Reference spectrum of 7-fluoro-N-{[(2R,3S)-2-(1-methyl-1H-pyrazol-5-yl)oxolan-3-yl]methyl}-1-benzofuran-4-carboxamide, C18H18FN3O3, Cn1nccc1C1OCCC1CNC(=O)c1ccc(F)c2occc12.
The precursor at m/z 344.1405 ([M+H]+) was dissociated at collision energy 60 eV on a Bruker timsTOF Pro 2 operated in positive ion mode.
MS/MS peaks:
Medium (5–30 %): 83.0502; 94.0658; 95.0608; 106.0656; 107.0609; 119.0616; 121.0770; 122.0844; 123.0920; 133.0766; 134.0842; 135.0924; 153.1031
Tall (> 30 %): 107.0297; 135.0248; 163.0214
CCS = 177.6
